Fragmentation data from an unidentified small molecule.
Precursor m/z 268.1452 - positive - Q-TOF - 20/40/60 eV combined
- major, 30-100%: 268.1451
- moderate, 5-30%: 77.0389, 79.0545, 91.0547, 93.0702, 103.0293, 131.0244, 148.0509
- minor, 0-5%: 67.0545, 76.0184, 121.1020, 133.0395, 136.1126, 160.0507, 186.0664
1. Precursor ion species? [M+H]+
2. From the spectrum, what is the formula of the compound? C16H17N3O
3. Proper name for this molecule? 3-{4-azatricyclo[5.2.1.0,2,6]decane-4-carbonyl}pyridine-4-carbonitrile
4. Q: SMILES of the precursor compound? N#Cc1ccncc1C(=O)N1CC2C3CCC(C3)C2C1
